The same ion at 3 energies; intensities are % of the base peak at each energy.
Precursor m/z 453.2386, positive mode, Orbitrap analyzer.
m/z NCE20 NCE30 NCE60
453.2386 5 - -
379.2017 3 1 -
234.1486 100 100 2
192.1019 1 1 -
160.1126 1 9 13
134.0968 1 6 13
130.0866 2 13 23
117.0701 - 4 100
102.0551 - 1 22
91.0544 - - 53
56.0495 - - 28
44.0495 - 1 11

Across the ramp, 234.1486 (C14H20NO2+) is the base peak at the low end and 117.0701 (C9H9+) at the high end.
What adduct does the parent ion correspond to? [M+H]+. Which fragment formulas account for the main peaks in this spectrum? 234.1486 C14H20NO2+, 160.1126 C11H14N+, 134.0968 C9H12N+, 130.0866 C6H12NO2+, 117.0701 C9H9+, 102.0551 C4H8NO2+, 91.0544 C7H7+, 56.0495 C3H6N+. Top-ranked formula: C26H32N2O5. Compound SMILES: CCOC(=O)C(CCc1ccccc1)NC(C)C(=O)N(CC(=O)O)C1Cc2ccccc2C1. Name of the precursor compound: Delapril.
